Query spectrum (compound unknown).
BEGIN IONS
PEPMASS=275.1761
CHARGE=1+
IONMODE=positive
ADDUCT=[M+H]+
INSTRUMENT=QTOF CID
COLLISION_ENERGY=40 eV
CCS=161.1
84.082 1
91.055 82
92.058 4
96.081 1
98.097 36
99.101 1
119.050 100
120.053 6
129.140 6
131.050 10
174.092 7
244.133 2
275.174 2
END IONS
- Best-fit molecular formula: C16H22N2O2
- Any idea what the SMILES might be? CNCC1CCCN(C(=O)C2COc3ccccc32)C1
